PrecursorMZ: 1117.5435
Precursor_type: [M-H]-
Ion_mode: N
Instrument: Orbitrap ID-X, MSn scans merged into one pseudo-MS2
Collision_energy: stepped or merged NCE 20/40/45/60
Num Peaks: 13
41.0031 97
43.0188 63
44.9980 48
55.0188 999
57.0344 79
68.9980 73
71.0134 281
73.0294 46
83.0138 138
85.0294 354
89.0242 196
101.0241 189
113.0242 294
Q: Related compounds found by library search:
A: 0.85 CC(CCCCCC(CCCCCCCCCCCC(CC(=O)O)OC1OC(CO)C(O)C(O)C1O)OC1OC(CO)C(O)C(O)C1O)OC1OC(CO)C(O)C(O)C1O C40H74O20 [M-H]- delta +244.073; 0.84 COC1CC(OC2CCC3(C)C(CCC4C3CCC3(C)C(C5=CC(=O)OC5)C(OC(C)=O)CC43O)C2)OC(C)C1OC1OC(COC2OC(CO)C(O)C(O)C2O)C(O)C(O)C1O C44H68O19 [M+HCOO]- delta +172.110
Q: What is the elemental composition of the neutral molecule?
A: C54H86O24
Q: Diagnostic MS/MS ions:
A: 113.0242 = hexuronic-acid or hexose ring fragment
Q: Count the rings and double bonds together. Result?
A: 12
Q: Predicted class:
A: Terpene glycosides
Q: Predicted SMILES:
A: CC1(C)CCC2(C(=O)OC3OC(CO)C(O)C(O)C3O)CCC3(C)C(=CCC4C5(C)CCC(OC6OC(C(=O)O)C(OC7OC(CO)C(O)C(O)C7O)C(OC7OC(CO)C(O)C(O)C7O)C6O)C(C)(C)C5CCC43C)C2C1
